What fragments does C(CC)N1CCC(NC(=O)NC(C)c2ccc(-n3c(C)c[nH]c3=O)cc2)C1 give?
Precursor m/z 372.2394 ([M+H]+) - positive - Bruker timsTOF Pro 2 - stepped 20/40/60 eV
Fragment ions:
70.066:9[C4H8N+] 105.070:6[C8H9+] 112.112:36[C7H14N+] 117.065:6 129.139:64[C7H17N2+] 132.081:7[C9H10N+] 155.118:13[C8H15N2O+] 158.090:5 160.076:10[C10H10NO+] 173.107:8[C11H13N2+] 201.103:96[C12H13N2O+] 372.240:100[C20H30N5O2+]
Ion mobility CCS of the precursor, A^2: 186.8
